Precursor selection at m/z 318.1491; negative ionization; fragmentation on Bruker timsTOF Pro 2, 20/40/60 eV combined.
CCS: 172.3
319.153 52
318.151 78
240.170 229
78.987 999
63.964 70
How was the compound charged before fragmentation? [M-H]-. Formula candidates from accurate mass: C13H25N3O4S (-0.6 ppm), C13H23ClFN5O (-3.6 ppm), C11H22FN7OS (-8.4 ppm); 32 CHNOPSFCl formulas within 10 ppm. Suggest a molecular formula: C13H25N3O4S. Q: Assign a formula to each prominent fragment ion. 240.170 C12H22N3O2-, 78.987 CH3O2S-, 63.964 O2S-. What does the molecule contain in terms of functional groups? amide, alcohol, tertiary amine, sulfonamide, pyrrolidine. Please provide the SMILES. CN(CC(=O)NC1CCCC1N1CCC(O)C1)S(C)(=O)=O. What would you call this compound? N-[(1R,2S)-2-(3-hydroxypyrrolidin-1-yl)cyclopentyl]-2-(N-methylmethanesulfonamido)acetamide.
